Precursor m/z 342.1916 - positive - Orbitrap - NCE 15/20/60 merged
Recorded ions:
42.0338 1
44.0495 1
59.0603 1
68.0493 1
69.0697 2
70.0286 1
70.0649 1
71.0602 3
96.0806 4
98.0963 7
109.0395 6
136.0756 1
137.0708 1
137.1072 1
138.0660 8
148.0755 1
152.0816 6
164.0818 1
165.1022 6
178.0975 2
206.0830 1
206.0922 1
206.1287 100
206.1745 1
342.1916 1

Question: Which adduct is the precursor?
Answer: [M+H]+
Question: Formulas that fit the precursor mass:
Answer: C13H24ClN9 (0.0 ppm), C14H28FNO7 (-1.9 ppm), C18H23N5O2 (-2.5 ppm), C16H22F3N5 (+4.7 ppm); 16 CHNOPSFCl formulas within 5 ppm
Question: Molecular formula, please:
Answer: C18H23N5O2
Question: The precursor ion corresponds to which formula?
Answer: C18H24N5O2+
Question: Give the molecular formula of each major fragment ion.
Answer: 206.1287 C11H16N3O+, 138.0660 C6H8N3O+, 98.0963 C6H12N+
Question: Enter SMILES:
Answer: Cn1cnc(N2CCC(COc3cc(C4CC4)ncn3)CC2)cc1=O
